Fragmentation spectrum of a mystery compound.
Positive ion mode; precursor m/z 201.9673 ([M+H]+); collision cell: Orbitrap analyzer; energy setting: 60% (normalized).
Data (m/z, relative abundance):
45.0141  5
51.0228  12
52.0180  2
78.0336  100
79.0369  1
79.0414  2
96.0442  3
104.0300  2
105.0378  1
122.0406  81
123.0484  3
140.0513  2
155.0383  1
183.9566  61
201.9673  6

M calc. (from [M+H]+): 201.9673 - 1.0073 = 200.9600 Da
Elemental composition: C5H5BBrNO2, +1.8 ppm, RDBE 4.
Subformula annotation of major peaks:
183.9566 C5H4BBrNO+, loss of water (H2O)
122.0406 C5H5BNO2+, loss of hydrogen bromide (BrH)
78.0336 C5H4N+, loss of BBrH2O2
45.0141 BH2O2+, loss of C5H4BrN
All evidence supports C5H5BBrNO2 with the connectivity OB(O)c1ccc(Br)nc1.
Class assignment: Organoheterocyclic compounds > Pyridines and derivatives > Halopyridines
